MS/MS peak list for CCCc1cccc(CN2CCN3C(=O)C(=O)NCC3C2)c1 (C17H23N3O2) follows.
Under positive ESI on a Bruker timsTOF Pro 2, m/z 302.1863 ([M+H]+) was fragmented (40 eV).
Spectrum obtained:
133.1019 100 C10H13+
105.0706 46 C8H9+
104.0625 2 C8H8+
103.0551 3 C8H7+
91.0551 19 C7H7+
79.0551 4 C6H7+
77.0395 3 C6H5+
Collision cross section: 182.1
